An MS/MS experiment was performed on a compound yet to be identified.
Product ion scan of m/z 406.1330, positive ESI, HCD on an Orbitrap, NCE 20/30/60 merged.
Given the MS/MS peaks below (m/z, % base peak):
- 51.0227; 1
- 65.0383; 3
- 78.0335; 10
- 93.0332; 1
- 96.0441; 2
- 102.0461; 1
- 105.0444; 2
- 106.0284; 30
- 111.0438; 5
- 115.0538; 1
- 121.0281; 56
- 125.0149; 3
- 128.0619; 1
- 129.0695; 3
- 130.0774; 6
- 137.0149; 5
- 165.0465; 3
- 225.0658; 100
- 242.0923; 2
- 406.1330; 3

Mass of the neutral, [M+H]+ basis: 406.1330 - 1.0073 = 405.1257 Da
Formula: C23H20ClN3O2, +3.3 ppm, RDBE 15 (one of 75 candidates at 5 ppm).
Proposed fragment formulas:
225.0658 C13H9N2O2+, loss of C10H12ClN
137.0149 C8H6Cl+, loss of C15H15N3O2
130.0774 C10H10+, loss of C13H11ClN3O2
106.0284 C6H4NO+, loss of C17H17ClN2O
78.0335 C5H4N+, loss of C18H17ClN2O2
Pretty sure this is O=C(NCC1(c2ccc(Cl)cc2)CC1)c1ccc(NC(=O)c2ccncc2)cc1 - formula checks out as C23H20ClN3O2.
